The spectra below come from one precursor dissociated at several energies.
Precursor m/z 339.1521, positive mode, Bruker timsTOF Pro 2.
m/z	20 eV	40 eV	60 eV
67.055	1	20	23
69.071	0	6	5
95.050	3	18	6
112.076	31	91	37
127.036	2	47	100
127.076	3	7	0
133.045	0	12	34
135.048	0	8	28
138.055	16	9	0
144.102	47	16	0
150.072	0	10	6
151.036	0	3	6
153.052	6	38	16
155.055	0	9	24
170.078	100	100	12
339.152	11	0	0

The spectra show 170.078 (C9H10F2N+) as the strongest signal at low energy, with 127.036 (C7H5F2+) taking its place at high energy.
By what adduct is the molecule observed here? [M+H]+. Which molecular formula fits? C17H20F2N2O3. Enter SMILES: COC(=O)C1CCC(NC(=O)NC2CC2c2c(F)cccc2F)C1.
